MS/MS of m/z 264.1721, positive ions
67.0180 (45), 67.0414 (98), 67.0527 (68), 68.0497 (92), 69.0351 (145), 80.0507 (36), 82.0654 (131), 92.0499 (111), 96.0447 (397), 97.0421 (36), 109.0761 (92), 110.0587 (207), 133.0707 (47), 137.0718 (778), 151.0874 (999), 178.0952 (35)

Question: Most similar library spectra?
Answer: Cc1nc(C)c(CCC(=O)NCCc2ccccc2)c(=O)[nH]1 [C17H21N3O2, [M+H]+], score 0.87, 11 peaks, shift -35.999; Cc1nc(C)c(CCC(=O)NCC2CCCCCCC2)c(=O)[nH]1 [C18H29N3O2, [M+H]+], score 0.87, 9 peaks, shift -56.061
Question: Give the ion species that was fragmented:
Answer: [M+H]+
Question: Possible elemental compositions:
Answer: C12H26NO3P (-0.8 ppm), C13H26ClNO2 (-1.5 ppm), C14H21N3O2 (+5.5 ppm); 9 CHNOPSFCl formulas within 10 ppm
Question: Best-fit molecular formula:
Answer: C14H21N3O2
Question: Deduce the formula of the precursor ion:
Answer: C14H22N3O2+
Question: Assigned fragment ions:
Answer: 151.0874 C8H11N2O+, 137.0718 C7H9N2O+, 110.0587 C6H8NO+, 96.0447 C5H6NO+, 69.0351 C4H5O+
Question: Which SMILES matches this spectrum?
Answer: Cc1nc(C)c(CCC(=O)NC(C)C2CC2)c(=O)[nH]1
Question: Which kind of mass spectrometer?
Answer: Bruker timsTOF Pro 2
Question: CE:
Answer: 60 eV
Question: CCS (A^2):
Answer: 166.3
